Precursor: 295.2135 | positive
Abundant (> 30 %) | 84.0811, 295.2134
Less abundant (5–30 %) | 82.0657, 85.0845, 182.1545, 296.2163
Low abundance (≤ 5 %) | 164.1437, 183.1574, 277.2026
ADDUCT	[M+H]+
NEUTRAL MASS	294.2056
FORMULA	C15H26N4O2
FRAGMENTS	182.1545 C11H20NO+, 84.0811 C5H10N+, 82.0657 C5H8N+
SMILES	CN(C)c1noc(CN2CCCC2C2CCCCC2O)n1
INSTRUMENT	Bruker timsTOF Pro 2
COLLISION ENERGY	20/40/60 eV combined
CCS	170.5
